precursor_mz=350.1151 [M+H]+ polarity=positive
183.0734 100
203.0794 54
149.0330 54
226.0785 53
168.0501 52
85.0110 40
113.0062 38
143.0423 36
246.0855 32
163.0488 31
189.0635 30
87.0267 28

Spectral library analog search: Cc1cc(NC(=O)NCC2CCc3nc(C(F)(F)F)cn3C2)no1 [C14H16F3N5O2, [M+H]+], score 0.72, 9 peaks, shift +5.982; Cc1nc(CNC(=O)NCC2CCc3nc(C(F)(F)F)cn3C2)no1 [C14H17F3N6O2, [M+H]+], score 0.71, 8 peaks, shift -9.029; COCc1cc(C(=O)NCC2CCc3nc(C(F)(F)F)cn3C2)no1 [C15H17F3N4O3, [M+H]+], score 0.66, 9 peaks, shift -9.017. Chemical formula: C14H18F3N3O2S. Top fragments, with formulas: 226.0785 C10H10F2N3O+; 203.0794 C9H10F3N2+; 149.0330 C5H4F3N2+. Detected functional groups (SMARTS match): amide; alcohol; thioether; imidazole; trifluoromethyl. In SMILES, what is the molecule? O=C(NCC1CCc2nc(C(F)(F)F)cn2C1)C1(O)CCSC1. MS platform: Bruker timsTOF Pro 2. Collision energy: 60 eV. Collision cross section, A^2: 176.4.
